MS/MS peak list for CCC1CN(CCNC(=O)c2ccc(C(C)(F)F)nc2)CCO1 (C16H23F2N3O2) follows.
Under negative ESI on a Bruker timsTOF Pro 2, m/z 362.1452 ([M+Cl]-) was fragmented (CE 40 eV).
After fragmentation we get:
ABUNDANT, above 30% of base peak | 142.0469 [C7H6F2N-]
LESS ABUNDANT, 5-30% | 122.0419 326.1695 [C16H22F2N3O2-]
CCS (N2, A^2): 189.1
